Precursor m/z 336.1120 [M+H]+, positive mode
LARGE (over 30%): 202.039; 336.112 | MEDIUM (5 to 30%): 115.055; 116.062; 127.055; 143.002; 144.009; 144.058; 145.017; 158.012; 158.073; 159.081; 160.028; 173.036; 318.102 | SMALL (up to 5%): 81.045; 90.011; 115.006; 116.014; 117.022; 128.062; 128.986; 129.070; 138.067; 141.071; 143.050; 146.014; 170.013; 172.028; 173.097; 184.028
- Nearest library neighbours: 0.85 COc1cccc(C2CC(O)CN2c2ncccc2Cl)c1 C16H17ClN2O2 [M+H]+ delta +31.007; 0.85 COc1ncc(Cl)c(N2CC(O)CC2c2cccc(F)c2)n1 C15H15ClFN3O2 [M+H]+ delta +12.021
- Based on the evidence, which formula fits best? C16H18ClN3O3
- Fragment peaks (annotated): 318.102 C16H17ClN3O2+, 202.039 C7H9ClN3O2+, 159.081 C11H11O+
- Enter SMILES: C1(O)CC(c2cccc(OC)c2)N(c2nc(OC)ncc2Cl)C1
- Which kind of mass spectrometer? Bruker timsTOF Pro 2
- Energy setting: stepped 20/40/60 eV
- Collision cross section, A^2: 173.1
